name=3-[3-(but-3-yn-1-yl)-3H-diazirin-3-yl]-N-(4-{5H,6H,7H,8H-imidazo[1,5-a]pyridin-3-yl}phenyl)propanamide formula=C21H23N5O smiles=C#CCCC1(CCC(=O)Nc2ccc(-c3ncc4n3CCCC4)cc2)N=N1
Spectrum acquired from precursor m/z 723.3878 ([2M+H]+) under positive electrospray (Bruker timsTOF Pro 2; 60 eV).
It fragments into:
{213.1266 13.7, 240.1142 5.4, 254.1294 8.9, 334.1924 100.0}
Collision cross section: 270.1
